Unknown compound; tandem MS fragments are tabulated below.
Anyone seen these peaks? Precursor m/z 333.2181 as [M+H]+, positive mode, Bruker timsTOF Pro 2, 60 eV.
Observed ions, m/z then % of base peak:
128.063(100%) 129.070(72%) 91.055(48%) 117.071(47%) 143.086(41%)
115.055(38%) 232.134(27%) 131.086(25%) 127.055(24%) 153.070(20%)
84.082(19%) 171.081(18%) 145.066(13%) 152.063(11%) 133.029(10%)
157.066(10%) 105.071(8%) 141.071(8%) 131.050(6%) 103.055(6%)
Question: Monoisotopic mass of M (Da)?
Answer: 332.2100
Question: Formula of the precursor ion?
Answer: C19H29N2O3+
Question: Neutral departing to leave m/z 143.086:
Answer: C8H18N2O3
Question: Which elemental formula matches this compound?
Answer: C19H28N2O3
Question: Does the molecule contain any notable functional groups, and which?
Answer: carboxylic acid, amide, tertiary amine, benzene ring, piperidine
Question: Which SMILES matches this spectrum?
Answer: C1(c2ccccc2C(=O)O)CCN(C(C)C(=O)N(CC)CC)CC1
